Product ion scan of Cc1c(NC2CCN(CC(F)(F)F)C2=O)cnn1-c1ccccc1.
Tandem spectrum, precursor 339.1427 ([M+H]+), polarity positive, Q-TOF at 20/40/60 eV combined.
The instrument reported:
77.038, int 0.262 "C6H5+" | 104.050, int 0.083 | 117.058, int 0.044
118.066, int 0.473 | 120.079, int 0.044 | 130.065, int 0.081
145.076, int 0.127 "C9H9N2+" | 146.083, int 0.078 | 157.077, int 0.058 "C10H9N2+"
159.092, int 0.109 "C10H11N2+" | 164.032, int 0.051 "C6H5F3NO+" | 172.087, int 0.058 "C10H10N3+"
173.095, int 0.198 | 200.118, int 0.081 "C12H14N3+" | 322.117, int 0.051 "C16H15F3N3O+"
339.143, int 1.000 "C16H18F3N4O+"
Ion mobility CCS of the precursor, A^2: 177.3
